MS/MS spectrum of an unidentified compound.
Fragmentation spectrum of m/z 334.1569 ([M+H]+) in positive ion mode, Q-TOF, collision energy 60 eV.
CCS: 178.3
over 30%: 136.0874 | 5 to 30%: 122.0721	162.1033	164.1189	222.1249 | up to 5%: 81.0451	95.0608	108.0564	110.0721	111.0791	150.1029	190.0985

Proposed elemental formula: C17H20FN3O3. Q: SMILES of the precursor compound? COC(=O)C1CCc2nnc(C(C)Oc3ccc(F)cc3)n2CC1.
